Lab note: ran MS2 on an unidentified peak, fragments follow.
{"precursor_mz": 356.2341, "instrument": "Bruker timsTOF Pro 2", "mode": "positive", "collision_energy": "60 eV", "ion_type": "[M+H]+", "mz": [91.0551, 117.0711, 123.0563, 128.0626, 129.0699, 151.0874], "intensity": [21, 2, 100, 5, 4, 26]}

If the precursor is [M+H]+, then M = 356.2341 - 1.0073 = 355.2268 Da.
31 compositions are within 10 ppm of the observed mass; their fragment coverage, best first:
C21H29N3O2 +2.4 ppm, 100%
C14H26FN9O +6.7 ppm, 100%
C18H30FN3O3 -0.8 ppm, 97%
C19H34NO3P -2.3 ppm, 97%
Parsimony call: C21H29N3O2 (+2.4 ppm, RDBE 9) beats C14H26FN9O, which covers the fragments equally but needs more heteroatom kinds.
Fragment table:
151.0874 C8H11N2O+, loss of C13H19NO
129.0699 C10H9+, loss of C11H21N3O2
128.0626 C10H8+, loss of C11H22N3O2
123.0563 C6H7N2O+, loss of C15H23NO
91.0551 C7H7+, loss of C14H23N3O2; benzyl/tropylium
Cleaved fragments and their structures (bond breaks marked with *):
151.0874 *C(=O)c1c(C)nn(CC)c1C
123.0563 *C(=O)c1c(C)nn(*)c1C
91.0551 *Cc1ccccc1
Conclusion: [4-benzyl-1-(1-ethyl-3,5-dimethyl-1H-pyrazole-4-carbonyl)piperidin-4-yl]methanol, C21H29N3O2, C(O)C1(Cc2ccccc2)CCN(C(=O)c2c(C)nn(CC)c2C)CC1.
